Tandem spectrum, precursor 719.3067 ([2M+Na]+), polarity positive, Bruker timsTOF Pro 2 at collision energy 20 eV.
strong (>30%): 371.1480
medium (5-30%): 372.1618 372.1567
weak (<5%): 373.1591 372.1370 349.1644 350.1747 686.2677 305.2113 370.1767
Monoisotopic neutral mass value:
348.1586
Q: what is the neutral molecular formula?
C20H20N4O2
Give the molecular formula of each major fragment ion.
371.1480 C20H20N4NaO2+
